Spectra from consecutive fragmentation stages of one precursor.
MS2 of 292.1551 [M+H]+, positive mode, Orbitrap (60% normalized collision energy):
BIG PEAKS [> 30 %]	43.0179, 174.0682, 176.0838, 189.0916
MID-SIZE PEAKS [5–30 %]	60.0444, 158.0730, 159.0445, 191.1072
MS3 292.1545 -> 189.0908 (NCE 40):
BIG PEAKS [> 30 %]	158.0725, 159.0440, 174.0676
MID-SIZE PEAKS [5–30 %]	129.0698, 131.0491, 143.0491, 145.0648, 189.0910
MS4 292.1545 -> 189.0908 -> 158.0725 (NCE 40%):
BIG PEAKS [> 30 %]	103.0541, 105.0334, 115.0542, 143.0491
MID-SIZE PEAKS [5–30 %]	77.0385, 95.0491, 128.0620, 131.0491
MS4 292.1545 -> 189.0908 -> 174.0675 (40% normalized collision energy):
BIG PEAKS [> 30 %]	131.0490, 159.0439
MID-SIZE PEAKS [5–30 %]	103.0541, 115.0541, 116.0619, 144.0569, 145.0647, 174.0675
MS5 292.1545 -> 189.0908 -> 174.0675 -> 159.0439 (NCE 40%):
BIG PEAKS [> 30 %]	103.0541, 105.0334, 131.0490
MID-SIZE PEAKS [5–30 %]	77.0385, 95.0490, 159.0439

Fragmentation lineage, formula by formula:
C16H22NO4+ -(C4H9NO2)-> C12H13O2+ -(CH3O)-> C11H10O+
C16H22NO4+ -(C4H9NO2)-> C12H13O2+ -(CH3)-> C11H10O2+ -(CH3)-> C10H7O2+
{"formula": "C16H21NO4", "smiles": "COc1ccc(OC)c2c1CCC(NC(C)=O)(C(C)=O)C2"}
